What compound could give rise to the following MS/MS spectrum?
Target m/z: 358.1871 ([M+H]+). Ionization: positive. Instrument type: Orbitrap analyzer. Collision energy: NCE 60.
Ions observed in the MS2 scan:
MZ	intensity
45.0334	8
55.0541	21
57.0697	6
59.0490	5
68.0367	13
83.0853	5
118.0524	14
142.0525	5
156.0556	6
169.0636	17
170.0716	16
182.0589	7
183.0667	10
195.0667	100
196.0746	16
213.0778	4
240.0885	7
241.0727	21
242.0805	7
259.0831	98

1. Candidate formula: C18H23N5O3
2. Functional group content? amide, alcohol, pyrazole
3. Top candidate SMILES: CC(C)(C)C(CO)NC(=O)c1nn(-c2c[n+]([O-])ccn2)c2c1CC1CC21
4. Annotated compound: Olorinab
